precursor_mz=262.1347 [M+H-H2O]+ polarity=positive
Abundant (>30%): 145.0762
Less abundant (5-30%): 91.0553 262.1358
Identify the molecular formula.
C17H17N3O
Which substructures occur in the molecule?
amide, benzene ring, imidazole
Molecular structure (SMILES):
C(CNC(=O)c1cccc(C)c1)c1nc2ccccc2[nH]1
Instrument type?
Bruker timsTOF Pro 2
Energy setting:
20 eV
Collision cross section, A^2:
161.7
